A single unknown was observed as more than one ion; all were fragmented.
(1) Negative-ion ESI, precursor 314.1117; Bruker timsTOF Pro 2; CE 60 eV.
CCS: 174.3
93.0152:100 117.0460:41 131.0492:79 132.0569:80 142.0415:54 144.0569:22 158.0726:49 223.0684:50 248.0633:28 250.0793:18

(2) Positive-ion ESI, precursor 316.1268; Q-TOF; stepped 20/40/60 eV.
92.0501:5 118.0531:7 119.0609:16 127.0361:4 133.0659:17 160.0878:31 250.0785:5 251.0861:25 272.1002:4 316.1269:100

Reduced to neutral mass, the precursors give 315.1190 from 314.1117 as [M-H]-; 315.1195 from 316.1268 as [M+H]+.
FORMULA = C17H15F2N3O
FRAGMENTS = from the [M+H]+ precursor, 272.1002 C15H12F2N3+, 133.0659 C9H9O+, 127.0361 C7H5F2+, 119.0609 C7H7N2+
SMILES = O1CCN(c2nc3ccccc3[nH]2)CC1c1ccc(F)cc1F
